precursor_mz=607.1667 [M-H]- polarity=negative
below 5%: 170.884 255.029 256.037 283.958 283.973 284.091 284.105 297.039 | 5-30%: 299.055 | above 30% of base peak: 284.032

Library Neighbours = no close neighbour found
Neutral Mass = 608.1741
Candidate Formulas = C33H26ClFN6O3 (+0.1 ppm), C41H30ClFS (-0.2 ppm), C28H32O15 (-0.2 ppm), C25H30ClFN8O5S (+1.2 ppm), C27H34Cl2F4N4OS (-4.4 ppm); 466 CHNOPSFCl formulas within 5 ppm
Formula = C28H32O15
Np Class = Shikimates and Phenylpropanoids; Flavonoids; Flavones
Smiles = C1(O)C(C)OC(OCC2OC(Oc3cc(O)c4c(=O)cc(-c5ccc(OC)c(O)c5)oc4c3)C(O)C(O)C2O)C(O)C1O
Name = diosmin
Instrument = Orbitrap ID-X
Collision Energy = 60% (normalized)
